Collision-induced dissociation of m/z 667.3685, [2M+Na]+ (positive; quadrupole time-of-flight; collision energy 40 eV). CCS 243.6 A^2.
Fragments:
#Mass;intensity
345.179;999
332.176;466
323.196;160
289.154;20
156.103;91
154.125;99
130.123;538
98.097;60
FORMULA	C17H26N2O4
PRECURSOR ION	C34H52N4NaO8+
GROUPS	phenol; methoxy; urea; benzene ring
SMILES	COc1cc(CCNC(=O)N2CCC(C)OC(C)C2)ccc1O
